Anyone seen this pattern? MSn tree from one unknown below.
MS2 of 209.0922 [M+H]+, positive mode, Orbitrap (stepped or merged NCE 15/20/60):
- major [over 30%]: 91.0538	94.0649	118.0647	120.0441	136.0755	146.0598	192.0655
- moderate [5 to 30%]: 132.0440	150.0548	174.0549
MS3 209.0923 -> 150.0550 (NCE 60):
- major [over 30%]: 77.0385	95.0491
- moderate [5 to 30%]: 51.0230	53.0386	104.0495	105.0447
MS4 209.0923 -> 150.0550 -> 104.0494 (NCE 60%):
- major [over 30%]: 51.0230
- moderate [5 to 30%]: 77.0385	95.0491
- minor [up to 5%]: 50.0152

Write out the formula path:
C10H13N2O3+ -(C2H5NO)-> C8H8NO2+ -(CH2O2)-> C7H6N+
Elemental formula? C10H12N2O3
Q: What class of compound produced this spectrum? Organic oxygen compounds > Organooxygen compounds > Carbonyl compounds
Biosynthetic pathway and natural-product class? Amino acids and Peptides; Small peptides; Aminoacids
Resolved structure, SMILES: Nc1ccccc1C(=O)CC(N)C(=O)O
Exam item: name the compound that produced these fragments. kynurenine
What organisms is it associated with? Homo sapiens
